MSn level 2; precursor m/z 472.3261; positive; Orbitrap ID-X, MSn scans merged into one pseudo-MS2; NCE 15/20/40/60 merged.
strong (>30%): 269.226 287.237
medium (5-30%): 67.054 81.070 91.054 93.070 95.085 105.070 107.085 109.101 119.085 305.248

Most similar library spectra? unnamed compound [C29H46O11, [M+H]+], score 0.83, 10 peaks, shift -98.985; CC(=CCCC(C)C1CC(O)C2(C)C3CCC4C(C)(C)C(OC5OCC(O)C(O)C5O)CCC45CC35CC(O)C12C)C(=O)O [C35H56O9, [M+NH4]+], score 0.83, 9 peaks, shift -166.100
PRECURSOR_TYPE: [M+NH4]+
What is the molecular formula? C25H42O7
Annotated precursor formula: C25H46NO7+
Give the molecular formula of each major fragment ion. 305.248 C20H33O2+, 287.237 C20H31O+, 269.226 C20H29+
IHD? 5
So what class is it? Diterpenoids
Groups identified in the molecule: alcohol, glycoside
SMILES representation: C=C1C(OC2OCC(O)C(O)C2O)CC2C(C)(C)C(O)CCC2(C)C1CCC(C)=CCO
